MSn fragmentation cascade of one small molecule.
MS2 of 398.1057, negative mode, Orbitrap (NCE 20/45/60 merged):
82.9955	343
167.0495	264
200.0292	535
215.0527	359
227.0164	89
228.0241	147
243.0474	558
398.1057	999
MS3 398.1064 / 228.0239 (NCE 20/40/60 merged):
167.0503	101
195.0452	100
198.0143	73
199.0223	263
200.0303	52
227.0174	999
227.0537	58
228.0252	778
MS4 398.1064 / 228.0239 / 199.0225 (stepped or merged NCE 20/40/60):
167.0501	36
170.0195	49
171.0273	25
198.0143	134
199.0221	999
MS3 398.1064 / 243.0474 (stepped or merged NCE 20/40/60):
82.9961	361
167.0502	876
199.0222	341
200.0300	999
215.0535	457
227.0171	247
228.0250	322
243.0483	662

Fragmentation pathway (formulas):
C21H20NO5S-, minus C8H12NO3 gives C13H8O2S-, minus CHO gives C12H7OS-
C21H20NO5S-, minus C7H9NO3 gives C14H11O2S-
{"adduct": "[M-H]-", "formula": "C21H21NO5S", "smiles": "COc1cccc(C2C(C(=O)c3cccs3)=C(O)C(=O)N2CC2CCCO2)c1"}
